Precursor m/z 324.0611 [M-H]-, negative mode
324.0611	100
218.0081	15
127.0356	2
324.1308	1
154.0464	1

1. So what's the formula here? C14H13F2N3O2S
2. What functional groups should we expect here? sulfonamide, benzene ring, pyridine, aryl fluoride
3. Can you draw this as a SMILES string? O=S(=O)(NC1CN(c2ccccn2)C1)c1cc(F)cc(F)c1
4. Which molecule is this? 3,5-difluoro-N-[1-(pyridin-2-yl)azetidin-3-yl]benzene-1-sulfonamide
5. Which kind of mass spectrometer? Orbitrap ID-X
6. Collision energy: 20% (normalized)
